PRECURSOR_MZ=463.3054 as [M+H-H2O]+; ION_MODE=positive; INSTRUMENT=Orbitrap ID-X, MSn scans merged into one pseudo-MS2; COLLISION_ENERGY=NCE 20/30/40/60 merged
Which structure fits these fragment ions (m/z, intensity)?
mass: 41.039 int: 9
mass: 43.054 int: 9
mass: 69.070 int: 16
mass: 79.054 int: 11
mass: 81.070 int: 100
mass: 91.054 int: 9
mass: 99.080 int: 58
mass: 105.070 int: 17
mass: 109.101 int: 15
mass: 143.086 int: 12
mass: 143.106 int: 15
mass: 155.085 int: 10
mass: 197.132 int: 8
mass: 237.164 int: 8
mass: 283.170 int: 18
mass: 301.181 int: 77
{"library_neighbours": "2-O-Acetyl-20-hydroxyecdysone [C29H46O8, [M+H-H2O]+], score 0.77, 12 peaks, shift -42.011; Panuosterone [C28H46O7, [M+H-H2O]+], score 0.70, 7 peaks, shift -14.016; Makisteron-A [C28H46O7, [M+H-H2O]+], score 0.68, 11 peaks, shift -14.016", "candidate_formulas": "C27H44O7 (0.0 ppm), C24H45FO8 (-2.4 ppm), C24H36N10O (+2.8 ppm), C23H43F3N4OS (-4.7 ppm); 42 CHNOPSFCl formulas within 5 ppm", "formula": "C27H44O7", "fragments": "301.181 C19H25O3+, 283.170 C19H23O2+, 143.106 C8H15O2+, 109.101 C8H13+, 105.070 C8H9+, 99.080 C6H11O+, 81.070 C6H9+, 69.070 C5H9+", "rdbe": "6", "class": "Steroids and steroid derivatives / Bile acids, alcohols and derivatives", "smiles": "CC(C)(O)CCC(O)C(C)(O)C1CCC2(O)C3=CC(=O)C4CC(O)C(O)CC4(C)C3CCC12C", "name": "20-HYDROXYECDYSONE"}
